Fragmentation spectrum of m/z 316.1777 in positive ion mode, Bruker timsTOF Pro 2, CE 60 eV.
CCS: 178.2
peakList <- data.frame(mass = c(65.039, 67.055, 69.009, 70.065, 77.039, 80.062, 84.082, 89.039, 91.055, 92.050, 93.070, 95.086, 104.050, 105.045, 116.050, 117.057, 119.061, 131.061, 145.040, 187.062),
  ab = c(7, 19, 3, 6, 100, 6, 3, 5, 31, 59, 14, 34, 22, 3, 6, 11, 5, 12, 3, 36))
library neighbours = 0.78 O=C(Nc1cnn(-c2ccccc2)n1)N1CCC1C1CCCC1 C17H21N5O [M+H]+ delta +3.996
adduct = [M+H]+
candidate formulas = C11H24F3N5S (-0.1 ppm), C8H23ClFN9O (+1.9 ppm), C16H21N5O2 (+2.9 ppm); 24 CHNOPSFCl formulas within 10 ppm
formula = C16H21N5O2
precursor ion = C16H22N5O2+
fragments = 187.062 C9H7N4O+, 95.086 C7H11+, 93.070 C7H9+, 92.050 C6H6N+, 80.062 C6H8+, 77.039 C6H5+, 67.055 C5H7+, 65.039 C5H5+
diagnostic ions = 77.039 = phenyl
groups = urea, benzene ring
smiles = CC1(CNC(=O)Nc2cnn(-c3ccccc3)n2)CCCCO1
name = 1-[(2-methyloxan-2-yl)methyl]-3-(2-phenyl-2H-1,2,3-triazol-4-yl)urea
